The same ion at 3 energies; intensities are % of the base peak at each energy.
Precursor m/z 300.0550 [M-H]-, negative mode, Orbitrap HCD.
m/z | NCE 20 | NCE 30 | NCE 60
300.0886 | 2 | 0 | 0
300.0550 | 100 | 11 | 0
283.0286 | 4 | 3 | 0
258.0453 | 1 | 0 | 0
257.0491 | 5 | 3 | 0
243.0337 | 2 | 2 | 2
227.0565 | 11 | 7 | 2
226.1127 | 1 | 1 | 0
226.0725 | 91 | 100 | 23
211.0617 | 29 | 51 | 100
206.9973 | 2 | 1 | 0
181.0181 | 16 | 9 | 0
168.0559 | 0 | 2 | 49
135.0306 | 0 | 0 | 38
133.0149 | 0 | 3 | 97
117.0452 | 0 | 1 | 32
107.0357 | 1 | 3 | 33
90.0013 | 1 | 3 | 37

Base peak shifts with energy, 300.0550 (C13H10N5O2S-) first, then 211.0617 (C11H7N4O-) at the top of the ramp.
1. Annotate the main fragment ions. 211.0617 C11H7N4O-; 181.0181 C6H5N4OS-; 135.0306 C5H3N4O-; 133.0149 C5HN4O-; 107.0357 C4H3N4-; 90.0013 C2H4NOS-
2. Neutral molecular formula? C13H11N5O2S
3. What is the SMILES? NC(=O)CSc1nc2[nH]ncc2c(=O)n1-c1ccccc1
